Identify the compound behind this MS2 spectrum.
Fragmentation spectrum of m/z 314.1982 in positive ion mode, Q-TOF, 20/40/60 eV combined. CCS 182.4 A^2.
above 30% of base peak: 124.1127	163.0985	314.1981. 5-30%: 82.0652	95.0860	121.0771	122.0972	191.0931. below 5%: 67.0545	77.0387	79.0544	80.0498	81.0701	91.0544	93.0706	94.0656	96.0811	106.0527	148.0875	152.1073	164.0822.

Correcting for [M+H]+, the parent compound comes out at 314.1982 - 1.0073 = 313.1909 Da.
Mass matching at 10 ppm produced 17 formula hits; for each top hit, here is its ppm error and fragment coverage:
C14H24FN5O2 -1.5 ppm, 95%
C17H23N5O +2.1 ppm, 100%
C15H28N3O2P -3.2 ppm, 100%
C16H27NO5 +6.4 ppm, 95%
Tie-break: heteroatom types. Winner C17H23N5O (+2.1 ppm, RDBE 9); runner-up C15H28N3O2P needs more element kinds.
The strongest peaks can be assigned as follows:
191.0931 C9H11N4O+, loss of C8H13N
163.0985 C8H11N4+, loss of C9H13NO
124.1127 C8H14N+, loss of C9H10N4O
122.0972 C8H12N+, loss of C9H12N4O
121.0771 C7H9N2+, loss of C10H15N3O
95.0860 C7H11+, loss of C10H13N5O
82.0652 C5H8N+, loss of C12H16N4O
Q: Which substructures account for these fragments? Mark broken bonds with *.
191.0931 *c1nc(-c2ccc(N(C)C)cn2)no1
124.1127 *C12CCCCC1NCC2
122.0972 *C12CCCCC1NCC2
121.0771 *c1ccc(N(C)C)cn1
Conclusion: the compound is c1cc(-c2noc(C34CCCCC3NCC4)n2)ncc1N(C)C, formula C17H23N5O.
